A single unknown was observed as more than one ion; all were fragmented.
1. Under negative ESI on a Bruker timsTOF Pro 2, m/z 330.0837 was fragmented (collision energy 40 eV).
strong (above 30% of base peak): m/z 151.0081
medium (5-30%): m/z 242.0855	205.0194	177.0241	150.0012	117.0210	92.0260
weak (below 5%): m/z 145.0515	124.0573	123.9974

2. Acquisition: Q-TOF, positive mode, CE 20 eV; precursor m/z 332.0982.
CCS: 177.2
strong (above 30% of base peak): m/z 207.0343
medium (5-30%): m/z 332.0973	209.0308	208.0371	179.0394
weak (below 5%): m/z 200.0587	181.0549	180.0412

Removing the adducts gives 331.0910 from 330.0837 as [M-H]-, 331.0909 from 332.0982 as [M+H]+.
- Proposed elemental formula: C15H14FN5OS
- Major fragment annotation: from the [M-H]- precursor, 205.0194 C8H5N4OS-; 177.0241 C7H5N4S-; 151.0081 C5H3N4S-; 124.0573 C7H7FN-; 117.0210 C5HN4-
- Which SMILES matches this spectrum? Cc1ccc(F)cc1NC(=O)C(C)Sc1ncnc2[nH]cnc12
